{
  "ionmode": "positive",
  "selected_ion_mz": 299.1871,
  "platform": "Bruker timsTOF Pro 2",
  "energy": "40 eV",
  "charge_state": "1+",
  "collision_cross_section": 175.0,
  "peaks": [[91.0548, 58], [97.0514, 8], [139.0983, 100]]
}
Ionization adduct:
[M+H]+
Neutral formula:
C17H22N4O
Composition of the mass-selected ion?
C17H23N4O+
Which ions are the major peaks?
139.0983 C6H11N4+, 97.0514 C3H5N4+, 91.0548 C7H7+
Anything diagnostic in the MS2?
91.0548 = benzyl/tropylium
Structure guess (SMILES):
CCCC(C(=O)Nc1nnc2n1CCCC2)c1ccccc1
